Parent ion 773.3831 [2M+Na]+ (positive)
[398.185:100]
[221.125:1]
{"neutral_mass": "375.1958", "formula": "C20H26FN3O3", "fragments": "398.185 C20H26FN3NaO3+", "instrument": "Bruker timsTOF Pro 2", "collision_energy": "40 eV", "ccs": "268.1"}
